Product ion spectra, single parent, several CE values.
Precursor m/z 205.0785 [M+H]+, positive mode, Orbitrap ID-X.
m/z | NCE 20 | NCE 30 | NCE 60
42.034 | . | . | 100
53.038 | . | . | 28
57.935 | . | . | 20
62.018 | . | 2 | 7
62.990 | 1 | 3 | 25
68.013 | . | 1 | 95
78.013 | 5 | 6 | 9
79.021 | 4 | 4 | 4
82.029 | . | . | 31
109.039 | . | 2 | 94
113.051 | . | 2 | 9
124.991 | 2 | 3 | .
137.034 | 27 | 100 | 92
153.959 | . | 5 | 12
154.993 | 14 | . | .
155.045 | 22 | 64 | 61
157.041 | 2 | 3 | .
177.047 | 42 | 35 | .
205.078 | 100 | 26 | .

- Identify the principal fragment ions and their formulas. 177.047 C6H7F2N2O2+; 137.034 C6H5N2O2+; 109.039 C5H5N2O+
- Which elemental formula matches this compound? C8H10F2N2O2
- Structure, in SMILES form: CCn1nc(C)c(C(=O)O)c1C(F)F
